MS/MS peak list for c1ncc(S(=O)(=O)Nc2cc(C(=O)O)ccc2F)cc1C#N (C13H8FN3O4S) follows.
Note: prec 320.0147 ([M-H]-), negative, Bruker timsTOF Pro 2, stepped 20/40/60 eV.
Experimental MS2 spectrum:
dominant (>30%): [320.0151 [C13H7FN3O4S-]]
intermediate (5-30%): [103.0305 [C6H3N2-]; 110.0418 [C6H5FN-]; 119.0257; 154.0312 [C7H5FNO2-]; 165.0459; 166.9923 [C6H3N2O2S-]; 185.0528; 192.0573; 201.0470]
minor (<5%): [90.0350 [C6H4N-]; 91.0304; 210.0478; 212.0637]
